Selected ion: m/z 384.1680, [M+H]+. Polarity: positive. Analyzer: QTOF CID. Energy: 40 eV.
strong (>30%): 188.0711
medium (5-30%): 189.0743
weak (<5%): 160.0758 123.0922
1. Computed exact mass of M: 383.1594
2. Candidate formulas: C9H25ClF3N9S (+3.4 ppm), C19H21N5O4 (+3.6 ppm), C19H24F3N3S (-9.3 ppm); 84 CHNOPSFCl formulas within 10 ppm
3. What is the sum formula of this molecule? C19H21N5O4
4. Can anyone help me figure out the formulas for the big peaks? 188.0711 C11H10NO2+, 160.0758 C10H10NO+
5. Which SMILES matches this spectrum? C1CCC(n2cc(C(=O)O)nn2)CN1C(=O)c1ccc(N2CCCC2=O)cc1
